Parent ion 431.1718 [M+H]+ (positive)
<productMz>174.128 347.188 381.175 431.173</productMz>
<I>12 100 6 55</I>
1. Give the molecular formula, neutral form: C22H24F2N4OS
2. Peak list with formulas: 381.175 C21H25N4OS+; 347.188 C21H23N4O+
3. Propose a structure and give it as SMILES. O=C(Cn1c(SC(F)F)nc2ccccc21)NC1CCN(Cc2ccccc2)CC1
4. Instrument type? Bruker timsTOF Pro 2
5. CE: 20 eV
6. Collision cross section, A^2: 197.0
